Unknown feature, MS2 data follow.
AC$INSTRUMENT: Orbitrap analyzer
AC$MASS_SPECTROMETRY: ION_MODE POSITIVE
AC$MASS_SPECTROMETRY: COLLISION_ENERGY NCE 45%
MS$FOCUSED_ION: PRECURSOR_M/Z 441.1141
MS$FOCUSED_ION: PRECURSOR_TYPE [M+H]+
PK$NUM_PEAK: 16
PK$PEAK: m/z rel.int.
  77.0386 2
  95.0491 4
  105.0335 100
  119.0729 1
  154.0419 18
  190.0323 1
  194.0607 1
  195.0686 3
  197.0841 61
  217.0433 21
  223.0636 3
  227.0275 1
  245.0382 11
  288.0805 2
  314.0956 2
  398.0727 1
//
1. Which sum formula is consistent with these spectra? C22H21ClN4O2S
2. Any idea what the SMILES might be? O=C(Nc1nc(CC(=O)N2CCN(c3ccccc3Cl)CC2)cs1)c1ccccc1
